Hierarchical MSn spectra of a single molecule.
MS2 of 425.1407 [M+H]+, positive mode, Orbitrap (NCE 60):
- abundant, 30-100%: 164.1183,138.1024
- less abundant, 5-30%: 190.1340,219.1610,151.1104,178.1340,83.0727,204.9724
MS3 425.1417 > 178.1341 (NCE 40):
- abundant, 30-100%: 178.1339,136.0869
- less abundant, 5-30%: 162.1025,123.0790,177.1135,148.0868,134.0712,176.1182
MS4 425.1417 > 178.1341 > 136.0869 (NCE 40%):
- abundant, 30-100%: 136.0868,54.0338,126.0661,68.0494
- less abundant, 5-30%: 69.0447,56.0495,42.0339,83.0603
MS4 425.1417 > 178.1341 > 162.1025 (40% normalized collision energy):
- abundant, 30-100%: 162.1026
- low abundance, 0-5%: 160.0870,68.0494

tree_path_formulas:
C19H26ClN4O3S+ -(C9H10ClNO3S)-> C10H16N3+ -(C3H6)-> C7H10N3+
C19H26ClN4O3S+ -(C9H10ClNO3S)-> C10H16N3+ -(CH4)-> C9H12N3+
Question: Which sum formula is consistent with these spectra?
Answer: C19H25ClN4O3S
Question: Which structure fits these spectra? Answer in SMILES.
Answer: COc1ccc(S(=O)(=O)N2CCCC(c3nnc4n3CCCCC4)C2)cc1Cl
